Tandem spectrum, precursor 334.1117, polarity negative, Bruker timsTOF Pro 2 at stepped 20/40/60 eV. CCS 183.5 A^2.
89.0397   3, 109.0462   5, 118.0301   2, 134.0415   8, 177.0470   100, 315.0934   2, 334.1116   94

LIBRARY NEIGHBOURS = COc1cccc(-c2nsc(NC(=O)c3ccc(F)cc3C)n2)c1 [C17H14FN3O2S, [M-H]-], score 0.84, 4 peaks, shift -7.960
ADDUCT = [M-H]-
FORMULA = C18H14FN5O
FRAGMENTS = 134.0415 C8H5FN-, 109.0462 C7H6F-, 89.0397 C7H5-
NAME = N-[1-(4-cyanophenyl)-3-methyl-1H-1,2,4-triazol-5-yl]-3-fluoro-4-methylbenzamide
SMILES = Cc1nc(NC(=O)c2ccc(C)c(F)c2)n(-c2ccc(C#N)cc2)n1
